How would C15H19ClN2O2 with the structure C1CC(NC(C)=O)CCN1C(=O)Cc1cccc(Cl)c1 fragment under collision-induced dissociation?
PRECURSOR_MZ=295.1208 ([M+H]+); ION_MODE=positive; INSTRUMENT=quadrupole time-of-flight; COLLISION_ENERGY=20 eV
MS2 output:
(295.1214, 999) C15H20ClN2O2+,
(253.1106, 308) C13H18ClN2O+,
(236.0845, 234) C13H15ClNO+,
(143.1187, 990) C7H15N2O+,
(125.0155, 124) C7H6Cl+,
(84.0809, 353) C5H10N+
CCS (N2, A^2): 167.3
